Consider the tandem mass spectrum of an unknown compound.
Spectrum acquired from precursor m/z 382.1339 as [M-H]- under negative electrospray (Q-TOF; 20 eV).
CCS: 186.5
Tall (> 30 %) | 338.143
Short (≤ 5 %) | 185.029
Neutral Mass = 383.1403
Neutral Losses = CO2 (carbon dioxide) to 338.143
Formula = C18H25NO6S
Rdbe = 7
Groups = carboxylic acid; methoxy; sulfonamide; benzene ring
Smiles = COc1ccc(S(=O)(=O)NC2C3CCCOC3C2(C)C)c(CC(=O)O)c1
Name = 2-[2-({8,8-dimethyl-2-oxabicyclo[4.2.0]octan-7-yl}sulfamoyl)-5-methoxyphenyl]acetic acid
